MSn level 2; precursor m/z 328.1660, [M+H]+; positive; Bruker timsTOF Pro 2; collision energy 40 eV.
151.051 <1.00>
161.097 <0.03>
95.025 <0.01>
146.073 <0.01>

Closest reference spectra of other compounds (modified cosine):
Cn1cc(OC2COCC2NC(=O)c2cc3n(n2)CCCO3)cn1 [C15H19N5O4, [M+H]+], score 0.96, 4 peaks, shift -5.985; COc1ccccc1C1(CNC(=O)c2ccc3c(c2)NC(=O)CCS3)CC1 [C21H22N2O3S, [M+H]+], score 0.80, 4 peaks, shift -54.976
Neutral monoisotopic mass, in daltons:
327.1583
Possible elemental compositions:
C10H23ClFN7O2 (+0.4 ppm), C18H21N3O3 (+1.3 ppm), C10H26ClN7OS (-6.4 ppm), C13H27F2N3S2 (-8.3 ppm), C13H19F2N7O (-9.8 ppm); 36 CHNOPSFCl formulas within 10 ppm
What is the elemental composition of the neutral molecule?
C18H21N3O3
Fragment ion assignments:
151.051 C7H7N2O2+
Groups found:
amide; methoxy; benzene ring; pyrrolidine; pyrazole
Annotated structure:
COc1ccc(C2CCN(C(=O)c3cc4n(n3)CCCO4)C2)cc1
